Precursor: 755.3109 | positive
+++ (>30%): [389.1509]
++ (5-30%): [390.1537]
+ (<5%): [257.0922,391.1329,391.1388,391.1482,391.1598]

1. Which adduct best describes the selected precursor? [2M+Na]+
2. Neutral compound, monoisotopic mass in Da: 366.1613
3. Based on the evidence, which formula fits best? C18H26N2O4S
4. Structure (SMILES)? CCN(C1CCN(C(=O)C2(O)Cc3ccccc3C2)CC1)S(C)(=O)=O
5. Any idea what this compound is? N-ethyl-N-[1-(2-hydroxy-2,3-dihydro-1H-indene-2-carbonyl)piperidin-4-yl]methanesulfonamide
6. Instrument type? Bruker timsTOF Pro 2
7. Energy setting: 40 eV
8. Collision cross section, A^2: 264.1
